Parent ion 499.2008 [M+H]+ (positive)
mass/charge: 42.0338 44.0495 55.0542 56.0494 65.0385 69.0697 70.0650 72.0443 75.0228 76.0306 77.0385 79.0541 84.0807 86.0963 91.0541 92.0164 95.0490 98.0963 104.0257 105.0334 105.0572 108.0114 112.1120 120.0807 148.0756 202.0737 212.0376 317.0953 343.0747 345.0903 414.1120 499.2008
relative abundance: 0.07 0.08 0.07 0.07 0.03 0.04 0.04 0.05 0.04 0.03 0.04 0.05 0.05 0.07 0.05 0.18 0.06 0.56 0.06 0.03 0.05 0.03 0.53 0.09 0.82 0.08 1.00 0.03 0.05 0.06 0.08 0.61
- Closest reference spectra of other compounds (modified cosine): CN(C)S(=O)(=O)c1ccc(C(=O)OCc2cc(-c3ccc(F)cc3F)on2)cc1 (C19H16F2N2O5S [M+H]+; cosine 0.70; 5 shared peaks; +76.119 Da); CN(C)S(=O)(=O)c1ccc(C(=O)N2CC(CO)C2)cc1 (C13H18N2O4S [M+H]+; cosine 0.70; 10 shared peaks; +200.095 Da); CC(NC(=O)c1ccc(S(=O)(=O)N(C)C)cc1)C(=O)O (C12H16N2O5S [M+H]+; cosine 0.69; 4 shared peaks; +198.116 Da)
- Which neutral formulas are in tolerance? C25H30N4O5S (-0.3 ppm), C21H34F3N2O4PS (+1.3 ppm), C26H31FN4OS2 (+2.4 ppm); 175 CHNOPSFCl formulas within 5 ppm
- Proposed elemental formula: C25H30N4O5S
- Which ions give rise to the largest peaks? 212.0376 C9H10NO3S+; 148.0756 C9H10NO+; 112.1120 C7H14N+; 98.0963 C6H12N+; 92.0164 C2H6NOS+
- Loss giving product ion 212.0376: C16H21N3O2
- What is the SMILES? c1ncccc1C1C(=C(O)c2ccc(S(=O)(=O)N(C)C)cc2)C(=O)C(=O)N1CCN1CCCCC1
- Instrument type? Orbitrap ID-X, MSn scans merged into one pseudo-MS2
- Energy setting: stepped or merged NCE 20/40/45/60
